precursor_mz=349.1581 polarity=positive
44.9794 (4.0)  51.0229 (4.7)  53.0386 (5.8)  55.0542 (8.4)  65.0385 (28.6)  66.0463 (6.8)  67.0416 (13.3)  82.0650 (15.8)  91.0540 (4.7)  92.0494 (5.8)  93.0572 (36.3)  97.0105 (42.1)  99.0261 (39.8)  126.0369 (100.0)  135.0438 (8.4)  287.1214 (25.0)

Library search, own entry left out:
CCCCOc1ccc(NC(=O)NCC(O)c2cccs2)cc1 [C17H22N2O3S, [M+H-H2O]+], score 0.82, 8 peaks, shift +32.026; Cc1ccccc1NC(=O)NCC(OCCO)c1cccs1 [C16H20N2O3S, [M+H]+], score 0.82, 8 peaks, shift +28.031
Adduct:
[M+H]+
Possible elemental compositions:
C9H26FN6O3PS (-0.1 ppm), C18H24N2O3S (+0.2 ppm), C21H20F4 (+2.0 ppm), C9H25ClN6O6 (-4.6 ppm); 36 CHNOPSFCl formulas within 5 ppm
Candidate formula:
C18H24N2O3S
Any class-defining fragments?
91.0540 = benzyl/tropylium
Structure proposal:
O=C(NCCCc1ccccc1)NCC(OCCO)c1cccs1
Instrument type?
Orbitrap ID-X, MSn scans merged into one pseudo-MS2
Energy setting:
stepped or merged NCE 20/30/40/60
